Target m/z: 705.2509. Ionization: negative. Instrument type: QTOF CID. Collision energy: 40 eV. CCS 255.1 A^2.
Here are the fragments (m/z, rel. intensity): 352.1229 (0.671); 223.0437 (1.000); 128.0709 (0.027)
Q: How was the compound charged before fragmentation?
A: [2M-H]-
Q: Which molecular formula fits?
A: C17H23NO5S
Q: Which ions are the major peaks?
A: 352.1229 C17H22NO5S-, 223.0437 C11H11O3S-
Q: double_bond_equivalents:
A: 7
Q: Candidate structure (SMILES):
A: O=C(O)C1CCCN(C(=O)CS(=O)(=O)CCCc2ccccc2)C1
